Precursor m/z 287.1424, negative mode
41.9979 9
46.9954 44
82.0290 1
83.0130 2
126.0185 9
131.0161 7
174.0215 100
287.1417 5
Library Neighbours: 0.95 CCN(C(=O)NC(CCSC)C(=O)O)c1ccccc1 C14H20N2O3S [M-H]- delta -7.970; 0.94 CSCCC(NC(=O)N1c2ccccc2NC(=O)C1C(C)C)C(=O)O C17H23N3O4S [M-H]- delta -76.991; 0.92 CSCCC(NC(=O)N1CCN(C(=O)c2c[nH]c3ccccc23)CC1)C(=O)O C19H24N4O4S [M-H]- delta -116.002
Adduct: [M-H]-
Neutral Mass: 288.1508
Candidate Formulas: C13H24N2O3S (-3.8 ppm), C13H21FN2O4 (+4.0 ppm), C11H18F2N6O (-4.6 ppm), C11H23F3N2OS (+4.7 ppm); 9 CHNOPSFCl formulas within 5 ppm
Formula: C13H24N2O3S
Fragments: 174.0215 C6H8NO3S-; 131.0161 C5H7O2S-; 126.0185 C5H4NO3-; 46.9954 CH3S-; 41.9979 CNO-
Diagnostic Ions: 41.9979 = cyanate
Class: Organic acids and derivatives > Carboxylic acids and derivatives
Smiles: C1(C)CC(C)CN(C(=O)NC(CCSC)C(=O)O)C1
Instrument: Orbitrap ID-X
Collision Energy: NCE 20/30/60 merged
